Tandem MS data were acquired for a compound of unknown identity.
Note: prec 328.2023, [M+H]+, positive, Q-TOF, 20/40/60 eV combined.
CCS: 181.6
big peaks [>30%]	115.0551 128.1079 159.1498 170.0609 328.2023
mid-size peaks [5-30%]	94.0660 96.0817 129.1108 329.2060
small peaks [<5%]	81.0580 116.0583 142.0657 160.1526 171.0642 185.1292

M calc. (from [M+H]+): 328.2023 - 1.0073 = 327.1950 Da
Mass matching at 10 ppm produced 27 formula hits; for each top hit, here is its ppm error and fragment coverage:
C10H27FN7O2P +0.7 ppm, 86%
C19H25N3O2 +1.1 ppm, 90%
C9H23F2N9O2 +2.3 ppm, 75%
Fragment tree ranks C19H25N3O2 first (+1.1 ppm, RDBE 9).
Fragment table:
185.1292 C9H17N2O2+, loss of C10H9N
170.0609 C11H8NO+, loss of C8H18N2O
159.1498 C8H19N2O+, loss of C11H7NO
142.0657 C10H8N+, loss of C9H18N2O2
128.1079 C7H14NO+, loss of C12H12N2O
96.0817 C6H10N+, loss of C13H16N2O2
94.0660 C6H8N+, loss of C13H18N2O2
Structural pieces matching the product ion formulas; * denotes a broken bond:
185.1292 *C(=O)N(C)CC1CC(OC)CN1C
170.0609 *C(=O)c1ccc(-c2ccccc2)[nH]1
159.1498 *N(C)CC1CC(OC)CN1C
142.0657 *c1ccc(-c2ccccc2)[nH]1
Identity: N-{[(2S,4S)-4-methoxy-1-methylpyrrolidin-2-yl]methyl}-N-methyl-5-phenyl-1H-pyrrole-2-carboxamide, C19H25N3O2, structure COC1CC(CN(C)C(=O)c2ccc(-c3ccccc3)[nH]2)N(C)C1.
Stereochemistry: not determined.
